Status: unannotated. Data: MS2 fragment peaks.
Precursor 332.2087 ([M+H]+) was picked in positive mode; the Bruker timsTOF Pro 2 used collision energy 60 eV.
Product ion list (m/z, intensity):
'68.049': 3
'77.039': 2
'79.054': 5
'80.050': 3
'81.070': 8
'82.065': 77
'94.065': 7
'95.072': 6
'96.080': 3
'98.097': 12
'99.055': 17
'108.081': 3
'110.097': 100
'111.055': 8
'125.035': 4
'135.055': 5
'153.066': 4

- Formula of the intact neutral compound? C17H25N5O2
- Report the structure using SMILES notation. Cc1cnn(CC2CCCCN2CCC(=O)Nc2cc(C)on2)c1
- Known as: N-(5-methyl-1,2-oxazol-3-yl)-3-{2-[(4-methyl-1H-pyrazol-1-yl)methyl]piperidin-1-yl}propanamide
